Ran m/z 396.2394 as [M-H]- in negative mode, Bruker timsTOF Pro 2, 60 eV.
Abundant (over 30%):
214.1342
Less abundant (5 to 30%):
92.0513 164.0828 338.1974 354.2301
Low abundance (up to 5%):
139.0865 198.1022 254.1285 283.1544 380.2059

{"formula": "C22H31N5O2", "smiles": "CC(=O)NC1CCCN(CC(=O)Nc2cc(C(C)(C)C)nn2-c2ccccc2)C1"}
